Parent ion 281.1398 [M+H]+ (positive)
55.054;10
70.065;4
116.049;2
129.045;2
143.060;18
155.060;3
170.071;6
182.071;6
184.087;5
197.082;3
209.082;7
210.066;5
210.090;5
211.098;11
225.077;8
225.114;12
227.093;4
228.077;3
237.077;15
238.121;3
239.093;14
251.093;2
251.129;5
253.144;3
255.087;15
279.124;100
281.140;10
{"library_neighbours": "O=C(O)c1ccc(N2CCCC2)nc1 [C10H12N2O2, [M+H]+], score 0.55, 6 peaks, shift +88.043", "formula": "C16H16N4O", "fragments": "239.093 C13H11N4O+, 237.077 C13H9N4O+, 225.114 C13H13N4+, 211.098 C12H11N4+, 55.054 C4H7+", "rdbe": "11", "smiles": "C1CCCN1c1nc2c(C=O)c(C)nn2c2ccccc12", "instrument": "Orbitrap ID-X", "collision_energy": "60% (normalized)"}
